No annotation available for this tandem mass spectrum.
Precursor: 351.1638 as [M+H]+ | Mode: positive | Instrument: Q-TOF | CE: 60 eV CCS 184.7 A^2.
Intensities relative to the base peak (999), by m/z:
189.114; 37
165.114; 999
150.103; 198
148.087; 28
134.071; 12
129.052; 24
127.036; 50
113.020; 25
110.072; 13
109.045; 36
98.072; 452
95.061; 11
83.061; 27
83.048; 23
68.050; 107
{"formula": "C17H20F2N4O2", "smiles": "CCc1nc2n(n1)CCCC2NC(=O)C(C)Oc1ccc(F)c(F)c1", "name": "2-(3,4-difluorophenoxy)-N-{2-ethyl-5H,6H,7H,8H-[1,2,4]triazolo[1,5-a]pyridin-8-yl}propanamide"}
